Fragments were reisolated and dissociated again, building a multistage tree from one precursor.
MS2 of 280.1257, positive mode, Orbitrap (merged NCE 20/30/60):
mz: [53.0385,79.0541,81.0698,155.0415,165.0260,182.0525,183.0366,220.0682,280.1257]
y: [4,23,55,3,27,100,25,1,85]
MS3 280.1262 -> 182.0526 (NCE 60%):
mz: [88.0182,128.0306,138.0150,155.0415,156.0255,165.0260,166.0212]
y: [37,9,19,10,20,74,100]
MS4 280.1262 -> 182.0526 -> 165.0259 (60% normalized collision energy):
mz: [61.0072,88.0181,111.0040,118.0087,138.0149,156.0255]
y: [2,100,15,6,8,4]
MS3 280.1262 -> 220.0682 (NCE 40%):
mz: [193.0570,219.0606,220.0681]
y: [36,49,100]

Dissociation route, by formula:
C14H16F2N3O+ -(C6H10O)-> C8H6F2N3+ -(H3N)-> C8H3F2N2+
C14H16F2N3O+ -(C3H8O)-> C11H8F2N3+
Question: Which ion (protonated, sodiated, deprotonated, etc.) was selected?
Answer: [M+H]+
Question: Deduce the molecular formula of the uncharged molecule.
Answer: C14H15F2N3O
Question: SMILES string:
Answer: OC1CCC(Nc2cnc3cc(F)c(F)cc3n2)CC1
